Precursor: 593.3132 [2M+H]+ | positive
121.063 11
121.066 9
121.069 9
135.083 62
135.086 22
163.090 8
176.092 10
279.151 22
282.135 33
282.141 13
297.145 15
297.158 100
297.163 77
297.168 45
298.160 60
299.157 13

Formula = C18H20N2O2
Fragments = 297.158 C18H21N2O2+, 282.135 C17H18N2O2+, 279.151 C18H19N2O+
Smiles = COc1cc(CNc2ccc3c(c2)CCNC3=O)ccc1C
Instrument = Bruker timsTOF Pro 2
Collision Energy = 60 eV
Ccs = 269.5
